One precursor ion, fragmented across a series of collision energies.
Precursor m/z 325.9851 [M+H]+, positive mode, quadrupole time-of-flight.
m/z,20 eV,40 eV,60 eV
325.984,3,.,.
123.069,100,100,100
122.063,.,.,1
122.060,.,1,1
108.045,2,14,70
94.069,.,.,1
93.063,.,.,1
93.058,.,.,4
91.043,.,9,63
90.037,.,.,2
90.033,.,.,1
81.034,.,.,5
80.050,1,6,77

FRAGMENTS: 123.069 C7H9NO+; 108.045 C6H6NO+; 91.043 C6H5N+; 80.050 C5H6N+
FORMULA: C13H12BrNO2S
SMILES: COc1cccc(CS(=O)c2cccc(Br)c2)n1
NAME: 2-[(3-bromobenzenesulfinyl)methyl]-6-methoxypyridine
